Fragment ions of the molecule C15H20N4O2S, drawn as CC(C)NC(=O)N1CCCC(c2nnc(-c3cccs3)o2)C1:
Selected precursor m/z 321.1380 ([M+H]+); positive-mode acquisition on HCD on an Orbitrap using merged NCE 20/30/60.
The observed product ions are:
mz:67.054 ab:8
mz:110.989 ab:64
mz:137.017 ab:7
mz:150.996 ab:22
mz:207.059 ab:65
mz:236.085 ab:100
mz:262.064 ab:50
mz:321.136 ab:41
